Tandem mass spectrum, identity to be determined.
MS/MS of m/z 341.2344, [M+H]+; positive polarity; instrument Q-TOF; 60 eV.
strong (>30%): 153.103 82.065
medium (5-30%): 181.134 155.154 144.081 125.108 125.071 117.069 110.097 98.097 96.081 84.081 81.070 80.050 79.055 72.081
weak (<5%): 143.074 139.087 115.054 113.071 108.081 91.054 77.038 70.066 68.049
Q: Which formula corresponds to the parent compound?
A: C20H28N4O
Q: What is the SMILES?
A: CCN1CCC2CCC(C1)N2C(=O)NCCc1ccc2[nH]ccc2c1
